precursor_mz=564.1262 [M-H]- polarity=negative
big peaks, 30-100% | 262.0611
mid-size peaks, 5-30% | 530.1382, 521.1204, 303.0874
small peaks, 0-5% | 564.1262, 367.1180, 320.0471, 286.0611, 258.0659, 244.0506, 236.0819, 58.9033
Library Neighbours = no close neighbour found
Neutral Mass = 565.1355
Candidate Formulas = C26H30Cl2F4NO2P (+1.3 ppm), C29H23N7O2S2 (-3.5 ppm), C21H28ClN3O13 (+4.3 ppm); 334 CHNOPSFCl formulas within 5 ppm
Formula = C29H23N7O2S2
Smiles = O=C(c1ccccc1)c1ccc2nc(NC(=O)c3csc(C4CCN(c5ncnc6ccsc56)CC4)n3)[nH]c2c1
Instrument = Orbitrap ID-X
Collision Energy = 45% (normalized)
